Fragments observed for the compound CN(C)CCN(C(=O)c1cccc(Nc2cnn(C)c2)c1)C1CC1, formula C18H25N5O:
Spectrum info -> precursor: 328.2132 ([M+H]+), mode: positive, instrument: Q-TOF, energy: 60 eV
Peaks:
128.050	442
144.068	215
145.077	355
146.063	547
147.068	999
155.061	756
157.066	649
170.072	409
171.079	407
172.087	444
173.073	866
197.083	351
214.098	547
241.109	635
